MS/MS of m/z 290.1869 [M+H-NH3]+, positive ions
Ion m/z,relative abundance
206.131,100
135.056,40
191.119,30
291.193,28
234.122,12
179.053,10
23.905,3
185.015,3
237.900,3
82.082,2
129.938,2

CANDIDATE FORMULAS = C16H26N4O2 (+1.9 ppm), C14H31N2O3P (-3.5 ppm), C16H34OS2 (+3.5 ppm), C11H27ClN8 (+4.7 ppm); 12 CHNOPSFCl formulas within 10 ppm
FORMULA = C16H26N4O2
GROUPS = amide, pyrazole
SMILES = CC(C)N(CC(N)=O)C(=O)c1cc(C2CC2)n(C(C)(C)C)n1
INSTRUMENT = Bruker timsTOF Pro 2
COLLISION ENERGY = 20 eV
CCS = 176.3
